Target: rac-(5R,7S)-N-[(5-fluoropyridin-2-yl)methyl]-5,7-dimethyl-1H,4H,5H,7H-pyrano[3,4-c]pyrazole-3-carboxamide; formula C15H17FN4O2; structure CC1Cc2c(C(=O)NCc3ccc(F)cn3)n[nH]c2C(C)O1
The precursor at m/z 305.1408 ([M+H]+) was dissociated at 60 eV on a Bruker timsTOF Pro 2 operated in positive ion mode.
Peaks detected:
m/z;Intensity;Ion
67.0183;0.06;
77.0397;0.17;
80.0505;0.08;
83.0300;0.13;
90.0347;0.05;
110.0409;0.28;C6H5FN+
135.0560;1.00;
179.0821;0.09;C9H11N2O2+
Ion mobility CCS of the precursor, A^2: 173.5
